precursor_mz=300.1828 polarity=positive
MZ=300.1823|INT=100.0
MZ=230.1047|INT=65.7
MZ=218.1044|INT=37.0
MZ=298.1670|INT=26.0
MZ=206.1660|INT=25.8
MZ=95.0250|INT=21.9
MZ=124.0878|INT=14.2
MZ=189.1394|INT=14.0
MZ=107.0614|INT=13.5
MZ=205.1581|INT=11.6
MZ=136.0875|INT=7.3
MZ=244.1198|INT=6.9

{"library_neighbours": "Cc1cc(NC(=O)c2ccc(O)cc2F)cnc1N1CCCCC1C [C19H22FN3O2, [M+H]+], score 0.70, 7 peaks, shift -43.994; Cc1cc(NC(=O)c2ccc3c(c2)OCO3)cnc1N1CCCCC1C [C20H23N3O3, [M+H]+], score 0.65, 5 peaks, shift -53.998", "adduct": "[M+H]+", "neutral_mass": "299.1746", "formula": "C16H21N5O", "fragments": "230.1047 C11H12N5O+, 218.1044 C10H12N5O+, 206.1660 C12H20N3+, 189.1394 C12H17N2+, 95.0250 C4H3N2O+", "smiles": "C(=O)(NCc1ccnc(N2CCCCCC2)c1)c1cn[nH]c1", "instrument": "Bruker timsTOF Pro 2", "collision_energy": "40 eV", "ccs": "176.2"}
